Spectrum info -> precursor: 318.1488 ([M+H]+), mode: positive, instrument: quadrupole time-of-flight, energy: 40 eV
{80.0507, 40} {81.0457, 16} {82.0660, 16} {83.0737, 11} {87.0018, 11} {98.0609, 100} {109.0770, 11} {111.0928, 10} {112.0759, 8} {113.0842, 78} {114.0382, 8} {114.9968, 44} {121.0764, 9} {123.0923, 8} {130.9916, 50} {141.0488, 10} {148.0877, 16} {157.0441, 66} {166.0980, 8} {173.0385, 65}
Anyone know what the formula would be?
C13H23N3O4S
Propose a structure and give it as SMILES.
COCC1CC(OC)CN1S(=O)(=O)c1cn(C(C)C)cn1
Substance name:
4-{[(2S,4S)-4-methoxy-2-(methoxymethyl)pyrrolidin-1-yl]sulfonyl}-1-(propan-2-yl)-1H-imidazole
